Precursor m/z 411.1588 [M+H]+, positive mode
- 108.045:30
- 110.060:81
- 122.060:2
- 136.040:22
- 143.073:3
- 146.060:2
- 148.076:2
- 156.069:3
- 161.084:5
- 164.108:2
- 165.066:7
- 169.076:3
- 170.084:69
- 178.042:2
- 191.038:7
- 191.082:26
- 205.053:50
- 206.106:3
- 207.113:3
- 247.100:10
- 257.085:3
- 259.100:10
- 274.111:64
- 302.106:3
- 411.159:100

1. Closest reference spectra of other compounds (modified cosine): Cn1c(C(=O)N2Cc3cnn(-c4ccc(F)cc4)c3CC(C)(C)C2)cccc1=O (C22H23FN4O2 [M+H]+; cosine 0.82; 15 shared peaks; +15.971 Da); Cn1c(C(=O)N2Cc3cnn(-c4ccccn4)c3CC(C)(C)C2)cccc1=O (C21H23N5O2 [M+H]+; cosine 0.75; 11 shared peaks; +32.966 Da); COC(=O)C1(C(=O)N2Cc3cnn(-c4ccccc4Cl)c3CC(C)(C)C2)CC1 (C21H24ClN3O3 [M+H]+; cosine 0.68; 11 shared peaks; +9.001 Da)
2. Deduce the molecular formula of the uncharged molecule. C22H23ClN4O2
3. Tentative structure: Cn1c(C(=O)N2Cc3cnn(-c4ccccc4Cl)c3CC(C)(C)C2)cccc1=O
4. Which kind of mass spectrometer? Bruker timsTOF Pro 2
5. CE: 40 eV
6. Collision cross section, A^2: 197.7
